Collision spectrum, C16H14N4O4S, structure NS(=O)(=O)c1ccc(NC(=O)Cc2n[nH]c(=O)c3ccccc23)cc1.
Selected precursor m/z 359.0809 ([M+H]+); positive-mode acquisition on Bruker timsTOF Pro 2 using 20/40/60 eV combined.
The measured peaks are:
data <- data.frame(mz = c(359.082, 342.054, 278.093, 187.051, 159.056, 156.012, 131.054, 130.042, 108.045, 103.055, 102.047, 77.039),
  intensity = c(329, 370, 101, 331, 1000, 104, 172, 25, 30, 596, 49, 188),
  assignment = c("C16H15N4O4S+", "C16H12N3O4S+", "C16H12N3O2+", "C10H7N2O2+", "C9H7N2O+", "C6H6NO2S+", NA, NA, NA, NA, NA, "C6H5+"))
